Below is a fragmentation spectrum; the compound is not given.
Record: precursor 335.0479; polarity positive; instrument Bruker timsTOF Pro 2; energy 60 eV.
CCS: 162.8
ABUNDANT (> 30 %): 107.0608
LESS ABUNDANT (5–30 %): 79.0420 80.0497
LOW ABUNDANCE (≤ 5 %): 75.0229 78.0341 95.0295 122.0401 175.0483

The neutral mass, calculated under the [M+H]+ assumption, is 335.0479 - 1.0073 = 334.0406 Da.
Even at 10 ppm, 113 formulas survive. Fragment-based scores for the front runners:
C16H12F2N2S2 -1.1 ppm, 100%
C15H8F2N2O5 +1.5 ppm, 100%
C12H9F3N2O6 -1.9 ppm, 100%
C13H10F4N2O2S +2.1 ppm, 100%
Candidates C13H10F4N2O2S and C16H12F2N2S2 share identical fragment coverage; final call C13H10F4N2O2S (+2.1 ppm, RDBE 8).
The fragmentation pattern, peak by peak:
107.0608 C6H7N2+, loss of C7H4F4O2S
95.0295 C6H4F+, loss of C7H7F3N2O2S
80.0497 C5H6N+, loss of C8H5F4NO2S
79.0420 C5H5N+, loss of C8H6F4NO2S
Formula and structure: C13H10F4N2O2S; O=S(=O)(c1ccccc1F)N(CC(F)(F)F)c1ccncc1
